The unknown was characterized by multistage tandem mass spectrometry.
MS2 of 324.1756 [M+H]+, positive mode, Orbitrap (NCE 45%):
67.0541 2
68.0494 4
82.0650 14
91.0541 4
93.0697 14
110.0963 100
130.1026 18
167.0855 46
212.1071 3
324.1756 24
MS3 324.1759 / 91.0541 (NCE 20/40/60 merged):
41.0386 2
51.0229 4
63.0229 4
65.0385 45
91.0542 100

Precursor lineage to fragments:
C21H23FNO+, minus C14H16FNO gives C7H7+
Q: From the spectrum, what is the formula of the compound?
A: C21H22FNO
Q: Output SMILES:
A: c1(CC(=O)N2C3CCC2CC(F)C3)ccc(-c2ccccc2)cc1
